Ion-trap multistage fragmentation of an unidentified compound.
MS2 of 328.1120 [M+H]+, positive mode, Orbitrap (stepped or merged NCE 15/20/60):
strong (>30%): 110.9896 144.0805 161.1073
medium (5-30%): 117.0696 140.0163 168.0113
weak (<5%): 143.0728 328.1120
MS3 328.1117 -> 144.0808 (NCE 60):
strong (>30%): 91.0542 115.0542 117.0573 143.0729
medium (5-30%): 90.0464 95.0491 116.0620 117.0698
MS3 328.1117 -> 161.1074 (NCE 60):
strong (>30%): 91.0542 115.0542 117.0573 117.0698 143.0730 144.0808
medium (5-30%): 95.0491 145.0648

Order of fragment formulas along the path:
C17H18N3O2S+ -(C7H8N2O2S)-> C10H10N+
C17H18N3O2S+ -(C7H5NO2S)-> C10H13N2+
FORMULA: C17H17N3O2S
SMILES: O=C(CNC(=O)c1cccs1)NCCc1c[nH]c2ccccc12
